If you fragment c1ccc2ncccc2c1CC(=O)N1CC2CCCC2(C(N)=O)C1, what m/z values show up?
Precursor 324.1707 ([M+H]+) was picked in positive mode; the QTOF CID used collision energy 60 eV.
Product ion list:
77.039 : 2 [C6H5+]; 80.050 : 2 [C5H6N+]; 81.070 : 6 [C6H9+]; 91.055 : 3 [C7H7+]; 93.070 : 6 [C7H9+]; 108.081 : 6 [C7H10N+]; 110.097 : 18 [C7H12N+]; 115.055 : 12; 116.050 : 2 [C8H6N+]; 117.056 : 4 [C8H7N+]; 141.058 : 8 [C10H7N+]; 142.066 : 69 [C10H8N+]; 143.073 : 100 [C10H9N+]; 170.060 : 30 [C11H8NO+]
